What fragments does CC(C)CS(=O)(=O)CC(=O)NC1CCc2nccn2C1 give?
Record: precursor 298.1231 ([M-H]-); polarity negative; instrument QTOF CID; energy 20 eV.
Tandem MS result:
63.9638,6 <O2S->
78.9858,48 <CH3O2S->
135.0490,100 <C5H11O2S->
298.1221,26 <C13H20N3O3S->
Collision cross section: 171.2
